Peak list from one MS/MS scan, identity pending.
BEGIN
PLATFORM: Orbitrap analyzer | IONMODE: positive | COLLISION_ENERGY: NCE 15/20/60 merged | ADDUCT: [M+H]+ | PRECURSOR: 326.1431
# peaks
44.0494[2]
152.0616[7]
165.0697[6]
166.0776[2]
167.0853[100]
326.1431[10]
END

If [M+H]+ is correct, the neutral compound is 326.1431 - 1.0073 = 325.1358 Da.
Formula: C17H19N5S, -0.9 ppm, RDBE 11 (one of 19 candidates at 5 ppm).
Taking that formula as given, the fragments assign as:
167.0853 C13H11+, loss of C4H9N5S
165.0697 C13H9+, loss of C4H11N5S
152.0616 C12H8+, loss of C5H12N5S
Cleaved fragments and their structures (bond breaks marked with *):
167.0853 *Cc1ccc(-c2ccccc2)cc1
165.0697 *Cc1ccc(-c2ccccc2)cc1
152.0616 *c1ccc(-c2ccccc2)cc1
Solution: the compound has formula C17H19N5S and SMILES c1cc(CNCCSc2nnnn2C)ccc1-c1ccccc1.
